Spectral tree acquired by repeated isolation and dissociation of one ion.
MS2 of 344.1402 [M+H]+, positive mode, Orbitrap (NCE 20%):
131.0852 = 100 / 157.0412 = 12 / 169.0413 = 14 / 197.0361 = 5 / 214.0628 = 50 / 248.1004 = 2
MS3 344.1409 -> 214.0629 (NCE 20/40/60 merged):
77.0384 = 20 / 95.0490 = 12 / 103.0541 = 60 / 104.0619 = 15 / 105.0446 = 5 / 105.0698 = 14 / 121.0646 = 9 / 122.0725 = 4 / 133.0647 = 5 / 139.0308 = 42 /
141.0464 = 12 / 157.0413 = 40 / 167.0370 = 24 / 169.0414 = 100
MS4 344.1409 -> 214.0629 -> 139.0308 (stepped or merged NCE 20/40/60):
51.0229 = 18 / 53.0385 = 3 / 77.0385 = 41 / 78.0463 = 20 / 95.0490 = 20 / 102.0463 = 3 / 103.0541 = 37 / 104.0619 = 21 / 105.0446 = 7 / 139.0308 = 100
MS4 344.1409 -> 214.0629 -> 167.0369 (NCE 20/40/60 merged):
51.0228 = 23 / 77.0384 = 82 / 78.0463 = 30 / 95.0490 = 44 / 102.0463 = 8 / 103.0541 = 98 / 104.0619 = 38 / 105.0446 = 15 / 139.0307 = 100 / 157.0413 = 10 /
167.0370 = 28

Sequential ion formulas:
C20H23ClNO2+ -(C10H10)-> C10H13ClNO2+ -(C2H5NO2)-> C8H8Cl+
State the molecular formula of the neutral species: C20H22ClNO2. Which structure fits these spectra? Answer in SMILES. c1ccc2c(c1)CCCC2NC(=O)COc1cc(C)c(Cl)c(C)c1.
